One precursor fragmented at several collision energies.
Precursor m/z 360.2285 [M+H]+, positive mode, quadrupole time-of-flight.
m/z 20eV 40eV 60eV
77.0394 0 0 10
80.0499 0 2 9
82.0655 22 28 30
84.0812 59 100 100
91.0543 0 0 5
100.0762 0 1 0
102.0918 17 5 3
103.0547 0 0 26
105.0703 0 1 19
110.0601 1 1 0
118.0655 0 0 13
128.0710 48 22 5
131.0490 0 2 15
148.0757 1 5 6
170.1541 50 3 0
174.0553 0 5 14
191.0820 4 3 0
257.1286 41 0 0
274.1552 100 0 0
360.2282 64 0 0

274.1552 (C15H20N3O2+) dominates at low energy and 84.0812 (C5H10N+) at high energy.
Q: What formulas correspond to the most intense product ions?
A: 274.1552 C15H20N3O2+; 257.1286 C15H17N2O2+; 174.0553 C10H8NO2+; 170.1541 C10H20NO+; 131.0490 C9H7O+; 128.0710 C6H10NO2+; 118.0655 C8H8N+; 105.0703 C8H9+
Q: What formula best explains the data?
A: C20H29N3O3
Q: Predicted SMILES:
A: NC(=O)c1cccc(CCNC(=O)N2CCC(OC3CCCC3)CC2)c1
